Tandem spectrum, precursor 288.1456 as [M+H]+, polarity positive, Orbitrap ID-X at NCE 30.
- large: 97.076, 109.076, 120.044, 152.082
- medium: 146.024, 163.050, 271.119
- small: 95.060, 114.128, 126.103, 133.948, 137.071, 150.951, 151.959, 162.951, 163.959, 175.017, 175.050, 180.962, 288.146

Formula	C14H17N5O2
Fragments	271.119 C14H15N4O2+, 152.082 C7H10N3O+, 120.044 C7H6NO+, 109.076 C6H9N2+, 97.076 C5H9N2+
Neutral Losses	H3N (ammonia) to 271.119
Groups	amide; urea; benzene ring; pyrazole
Smiles	Cc1cc(CNC(=O)Nc2ccc(C(N)=O)cc2)n(C)n1
